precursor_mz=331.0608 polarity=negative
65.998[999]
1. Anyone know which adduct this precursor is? [M-H]-
2. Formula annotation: C15H13ClN4O3
3. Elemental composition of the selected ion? C15H12ClN4O3-
4. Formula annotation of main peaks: 65.998 C3NO-
5. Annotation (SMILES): CCOc1cc(C(=O)Nc2cnn(-c3ccccc3Cl)c2)on1
6. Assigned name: N-[1-(2-chlorophenyl)-1H-pyrazol-4-yl]-3-ethoxy-1,2-oxazole-5-carboxamide
7. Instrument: Bruker timsTOF Pro 2
8. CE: 60 eV
9. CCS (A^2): 184.0
